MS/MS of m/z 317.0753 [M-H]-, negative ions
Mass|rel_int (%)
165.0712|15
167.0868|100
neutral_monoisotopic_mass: 318.0827. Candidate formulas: C19H14N2OS (-0.3 ppm), C8H14ClF3N6O2 (+2.2 ppm), C9H20FN2O5PS (+3.5 ppm); 36 CHNOPSFCl formulas within 5 ppm. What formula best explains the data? C19H14N2OS. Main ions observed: 167.0868 C13H11-; 165.0712 C13H9-. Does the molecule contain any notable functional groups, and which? amide, nitrile, benzene ring, thiophene. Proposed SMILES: N#Cc1ccsc1NC(=O)C(c1ccccc1)c1ccccc1. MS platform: Orbitrap ID-X. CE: 60% (normalized).
